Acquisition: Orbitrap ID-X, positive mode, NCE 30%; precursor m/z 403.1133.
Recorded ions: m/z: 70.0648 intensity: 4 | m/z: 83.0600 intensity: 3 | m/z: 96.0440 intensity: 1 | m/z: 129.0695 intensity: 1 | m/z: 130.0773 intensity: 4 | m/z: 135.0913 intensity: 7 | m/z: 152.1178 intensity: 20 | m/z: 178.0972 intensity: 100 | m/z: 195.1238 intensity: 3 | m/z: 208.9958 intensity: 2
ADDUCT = [M+H]+
FRAGMENTS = 178.0972 C9H12N3O+; 152.1178 C8H14N3+; 135.0913 C8H11N2+; 130.0773 C10H10+; 70.0648 C4H8N+
DIAGNOSTIC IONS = 70.0648 = pyrrolinium (proline/pyrrolidine immonium)
FORMULA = C19H23BrN4O
RDBE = 10
GROUPS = urea; benzene ring; pyrrolidine; pyrazole; aryl bromide
SMILES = Cc1cnn(C2CCN(C(=O)NCC3(c4cccc(Br)c4)CC3)C2)c1
